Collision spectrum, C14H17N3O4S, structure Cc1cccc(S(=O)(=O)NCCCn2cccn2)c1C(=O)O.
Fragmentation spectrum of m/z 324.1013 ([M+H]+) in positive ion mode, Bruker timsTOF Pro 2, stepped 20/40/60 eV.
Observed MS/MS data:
306.092   100;
210.023   82;
238.054   80;
109.077   31;
324.102   28;
183.012   25;
199.007   22;
135.045   18;
77.039   11;
91.055   10;
118.042   10;
146.061   7;
81.045   7;
107.050   6;
116.050   5;
165.002   5
